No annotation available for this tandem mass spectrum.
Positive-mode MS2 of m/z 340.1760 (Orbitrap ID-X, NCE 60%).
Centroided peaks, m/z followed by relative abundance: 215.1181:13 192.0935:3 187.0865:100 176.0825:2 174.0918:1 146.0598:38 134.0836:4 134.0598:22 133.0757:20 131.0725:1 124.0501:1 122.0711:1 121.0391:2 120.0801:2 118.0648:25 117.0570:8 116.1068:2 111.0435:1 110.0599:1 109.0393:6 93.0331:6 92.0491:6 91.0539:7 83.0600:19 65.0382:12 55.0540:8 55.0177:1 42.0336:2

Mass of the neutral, [M+H]+ basis: 340.1760 - 1.0073 = 339.1687 Da
5 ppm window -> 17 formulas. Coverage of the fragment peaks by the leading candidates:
C13H22ClN9 +0.2 ppm, 73%
C18H21N5O2 -2.4 ppm, 94%
C9H23FN9O2P -2.7 ppm, 66%
Only C18H21N5O2 explains m/z 55.0177, assigning it to C3H3O+; C13H22ClN9 does not.
Best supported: C18H21N5O2, mass error -2.4 ppm, RDBE 11.
Product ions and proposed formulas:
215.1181 C13H15N2O+, loss of C5H7N3O
187.0865 C11H11N2O+, loss of C7H11N3O
146.0598 C9H8NO+, loss of C9H14N4O
134.0598 C8H8NO+, loss of C10H14N4O
133.0757 C8H9N2+, loss of C10H13N3O2
118.0648 C8H8N+, loss of C10H14N4O2
83.0600 C4H7N2+, loss of C14H15N3O2
Pieces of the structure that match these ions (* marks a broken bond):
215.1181 *N=C(C)c1ccc(NC(=O)C2CCC2)cc1
118.0648 *N=C(C)c1ccc(*)cc1
83.0600 *c1ccn(C)n1
The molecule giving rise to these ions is CC(=NNC(=O)c1ccn(C)n1)c1ccc(NC(=O)C2CCC2)cc1 (C18H21N5O2).
